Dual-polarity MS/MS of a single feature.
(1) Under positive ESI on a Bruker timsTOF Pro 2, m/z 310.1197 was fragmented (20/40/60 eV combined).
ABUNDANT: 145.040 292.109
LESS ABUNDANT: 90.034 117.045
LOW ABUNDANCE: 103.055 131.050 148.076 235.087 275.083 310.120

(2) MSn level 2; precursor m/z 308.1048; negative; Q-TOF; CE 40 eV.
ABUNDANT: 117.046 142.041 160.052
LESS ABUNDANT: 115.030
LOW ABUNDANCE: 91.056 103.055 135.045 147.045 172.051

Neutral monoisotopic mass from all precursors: 309.1124 from 310.1197 as [M+H]+, 309.1121 from 308.1048 as [M-H]-.
Question: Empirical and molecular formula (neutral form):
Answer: C17H15N3O3
Question: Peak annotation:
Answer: from the [M+H]+ precursor, 292.109 C17H14N3O2+, 275.083 C17H11N2O2+, 145.040 C8H5N2O+, 131.050 C9H7O+, 117.045 C7H5N2+
Question: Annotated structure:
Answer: c1ccc(C(=O)NCCc2cccc(C(=O)O)c2)c2[nH]ncc12
